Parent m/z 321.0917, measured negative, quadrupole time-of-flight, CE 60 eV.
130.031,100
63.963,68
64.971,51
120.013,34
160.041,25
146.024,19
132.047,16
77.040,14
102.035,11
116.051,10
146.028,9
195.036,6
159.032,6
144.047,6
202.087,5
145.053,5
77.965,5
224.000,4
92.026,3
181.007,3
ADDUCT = [M-H]-
FORMULA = C15H18N2O4S
SMILES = C=CCNS(=O)(=O)c1cccc(C(=O)N2C3COCC2C3)c1
